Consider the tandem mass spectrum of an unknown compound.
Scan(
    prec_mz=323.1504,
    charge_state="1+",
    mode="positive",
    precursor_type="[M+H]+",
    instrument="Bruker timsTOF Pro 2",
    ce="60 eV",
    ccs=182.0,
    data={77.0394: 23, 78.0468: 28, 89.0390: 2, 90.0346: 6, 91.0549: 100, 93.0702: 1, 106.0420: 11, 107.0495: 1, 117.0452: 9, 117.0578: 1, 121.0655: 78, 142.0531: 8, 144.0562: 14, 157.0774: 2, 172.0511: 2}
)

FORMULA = C18H18N4O2
SMILES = COc1cccc(CN(C)C(=O)c2ccc(-c3ncn[nH]3)cc2)c1
